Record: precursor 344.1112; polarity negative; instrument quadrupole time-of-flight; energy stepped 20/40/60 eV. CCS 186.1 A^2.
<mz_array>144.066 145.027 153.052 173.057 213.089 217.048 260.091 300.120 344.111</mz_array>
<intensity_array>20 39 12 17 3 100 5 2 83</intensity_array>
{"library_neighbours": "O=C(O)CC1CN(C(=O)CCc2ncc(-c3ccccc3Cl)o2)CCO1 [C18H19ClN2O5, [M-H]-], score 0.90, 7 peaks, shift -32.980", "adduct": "[M-H]-", "neutral_mass": "345.1188", "candidate_formulas": "C14H15N7O4 (-0.2 ppm), C10H20FN3O9 (+0.3 ppm), C16H18F3NO4 (-0.9 ppm), C11H19ClF3N5O2 (+1.6 ppm), C19H20FNO2S (-4.1 ppm); 67 CHNOPSFCl formulas within 10 ppm", "formula": "C16H18F3NO4", "fragments": "260.091 C12H13F3NO2-, 173.057 C9H8F3-, 153.052 C9H7F2-, 145.027 C7H4F3-, 144.066 C6H10NO3-", "rdbe": "7", "groups": "carboxylic acid; amide; benzene ring; morpholine; trifluoromethyl", "smiles": "O=C(O)CC1CN(C(=O)CCc2ccc(C(F)(F)F)cc2)CCO1"}
